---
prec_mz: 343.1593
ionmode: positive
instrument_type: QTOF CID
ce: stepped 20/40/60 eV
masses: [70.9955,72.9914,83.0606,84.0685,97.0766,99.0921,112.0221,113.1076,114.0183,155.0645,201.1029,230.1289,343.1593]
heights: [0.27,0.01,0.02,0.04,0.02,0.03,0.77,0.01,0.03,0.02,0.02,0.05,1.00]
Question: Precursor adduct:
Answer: [M+H]+
Question: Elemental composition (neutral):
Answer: C18H22N4OS
Question: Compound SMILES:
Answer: Cc1nc(CN2CCN(CCOc3ccc(C#N)cc3)CC2)cs1
Question: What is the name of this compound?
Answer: 4-(2-{4-[(2-methyl-1,3-thiazol-4-yl)methyl]piperazin-1-yl}ethoxy)benzonitrile
